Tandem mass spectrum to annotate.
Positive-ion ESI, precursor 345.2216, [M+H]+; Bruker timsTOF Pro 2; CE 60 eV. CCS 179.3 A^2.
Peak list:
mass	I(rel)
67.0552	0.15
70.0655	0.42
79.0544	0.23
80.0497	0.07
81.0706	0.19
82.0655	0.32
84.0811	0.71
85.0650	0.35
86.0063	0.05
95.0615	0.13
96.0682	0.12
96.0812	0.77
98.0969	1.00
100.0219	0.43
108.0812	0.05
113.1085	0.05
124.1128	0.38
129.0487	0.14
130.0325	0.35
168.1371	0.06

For [M+H]+ the neutral molecule weighs 345.2216 - 1.0073 = 344.2143.
Taking C17H32N2O3S from the 25 candidates at 10 ppm (+2.8 ppm error, RDBE 3).
Fragment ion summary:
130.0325 C5H8NOS+, loss of C12H25NO2
124.1128 C8H14N+, loss of C9H19NO3S
100.0219 C4H6NS+, loss of C13H27NO3
98.0969 C6H12N+, loss of C11H21NO3S
96.0812 C6H10N+, loss of C11H23NO3S
85.0650 C5H9O+, loss of C12H24N2O2S
84.0811 C5H10N+, loss of C12H23NO3S; tetrahydropyridinium (piperidine type)
82.0655 C5H8N+, loss of C12H25NO3S
70.0655 C4H8N+, loss of C13H25NO3S
Substructure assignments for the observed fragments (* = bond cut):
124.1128 *C(*)NC(C)C(C)CC=C
85.0650 *C1CCOCC1
82.0655 *C1CCN(*)CC1
70.0655 *NC(C)C(*)C
Which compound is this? N-(3-methylhex-5-en-2-yl)-1-(oxane-4-sulfonyl)piperidin-4-amine, C17H32N2O3S, SMILES C=CCC(C)C(C)NC1CCN(S(=O)(=O)C2CCOCC2)CC1.
